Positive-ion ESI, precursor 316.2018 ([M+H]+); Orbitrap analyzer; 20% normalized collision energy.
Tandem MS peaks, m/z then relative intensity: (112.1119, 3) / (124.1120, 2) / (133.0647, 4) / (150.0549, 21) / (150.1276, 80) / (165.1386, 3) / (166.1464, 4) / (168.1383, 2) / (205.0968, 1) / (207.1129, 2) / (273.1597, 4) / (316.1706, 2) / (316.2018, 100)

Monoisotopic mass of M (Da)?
315.1947
Molecular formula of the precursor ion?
C18H26N3O2+
Q: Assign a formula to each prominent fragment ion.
273.1597 C16H21N2O2+, 166.1464 C10H18N2+, 150.1276 C10H16N+, 150.0549 C8H8NO2+
Note: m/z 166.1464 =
C10H18N2+
The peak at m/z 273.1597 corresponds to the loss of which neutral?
C2H5N
Formula:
C18H25N3O2
Ring/double-bond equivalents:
8
Functional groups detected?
amide, tertiary amine, pyridine, pyrrolidine
Proposed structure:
C1C(N2CC3CCCC3C2)CN1C(=O)c1ccc(OCC)nc1
